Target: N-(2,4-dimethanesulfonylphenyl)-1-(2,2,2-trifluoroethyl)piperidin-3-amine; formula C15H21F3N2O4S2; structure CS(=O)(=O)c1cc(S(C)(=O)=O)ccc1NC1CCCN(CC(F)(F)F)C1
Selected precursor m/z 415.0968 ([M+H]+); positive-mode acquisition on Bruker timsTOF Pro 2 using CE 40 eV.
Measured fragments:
over 30%:
166.085 [C7H11F3N+]
5 to 30%:
138.053 [C5H7F3N+]
up to 5%:
110.022 [C3H3F3N+] / 112.038 [C3H5F3N+]
Ion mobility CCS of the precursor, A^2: 186.4
